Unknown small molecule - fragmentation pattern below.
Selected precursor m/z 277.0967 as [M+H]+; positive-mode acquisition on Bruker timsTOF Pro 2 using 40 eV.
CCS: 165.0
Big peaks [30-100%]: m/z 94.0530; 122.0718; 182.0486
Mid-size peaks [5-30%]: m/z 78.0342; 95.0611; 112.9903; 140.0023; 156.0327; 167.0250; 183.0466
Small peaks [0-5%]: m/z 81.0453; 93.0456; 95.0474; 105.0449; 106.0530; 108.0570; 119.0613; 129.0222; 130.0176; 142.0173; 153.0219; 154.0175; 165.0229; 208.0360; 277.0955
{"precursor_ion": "C12H14ClN6+", "formula": "C12H13ClN6", "smiles": "Clc1cnc(N2CCN(c3ccnnc3)CC2)nc1"}
